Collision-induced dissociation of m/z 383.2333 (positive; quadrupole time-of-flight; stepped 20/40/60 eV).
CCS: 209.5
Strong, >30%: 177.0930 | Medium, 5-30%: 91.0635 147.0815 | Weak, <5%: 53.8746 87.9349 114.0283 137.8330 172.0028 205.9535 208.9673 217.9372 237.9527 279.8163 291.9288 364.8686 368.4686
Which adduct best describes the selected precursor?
[M+H]+
Neutral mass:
382.2256
Neutral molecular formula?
C23H30N2O3
Substructures:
methoxy, secondary amine, tertiary amine, benzene ring, morpholine
SMILES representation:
COc1cc2c(cc1CNCc1ccc(CN3CCOCC3)cc1)OC(C)C2
